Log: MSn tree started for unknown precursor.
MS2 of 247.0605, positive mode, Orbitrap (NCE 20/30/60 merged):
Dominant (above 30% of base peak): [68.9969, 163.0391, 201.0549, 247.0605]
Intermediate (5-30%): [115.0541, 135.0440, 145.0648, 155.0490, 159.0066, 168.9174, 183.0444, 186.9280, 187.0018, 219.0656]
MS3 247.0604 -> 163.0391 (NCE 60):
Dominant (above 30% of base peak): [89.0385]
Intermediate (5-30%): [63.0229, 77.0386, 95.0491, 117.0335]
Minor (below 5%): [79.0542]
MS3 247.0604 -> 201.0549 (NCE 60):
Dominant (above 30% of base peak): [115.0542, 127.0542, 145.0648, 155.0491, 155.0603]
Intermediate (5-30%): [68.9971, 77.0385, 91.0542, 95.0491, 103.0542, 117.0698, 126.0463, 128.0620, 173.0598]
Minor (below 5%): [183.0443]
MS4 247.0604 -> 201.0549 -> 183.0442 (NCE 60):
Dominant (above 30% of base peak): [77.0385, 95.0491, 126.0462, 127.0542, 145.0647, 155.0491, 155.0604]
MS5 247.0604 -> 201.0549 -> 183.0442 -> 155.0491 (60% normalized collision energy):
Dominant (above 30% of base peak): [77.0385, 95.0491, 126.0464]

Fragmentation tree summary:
C13H11O5+ -(CH2O2)-> C12H9O3+ -(H2O)-> C12H7O2+ -(CO)-> C11H7O+
Adduct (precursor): [M+H]+. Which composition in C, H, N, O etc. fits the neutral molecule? C13H10O5. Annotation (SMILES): O=c1cc(O)cc(C=Cc2ccc(O)c(O)c2)o1. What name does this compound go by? hispidin.
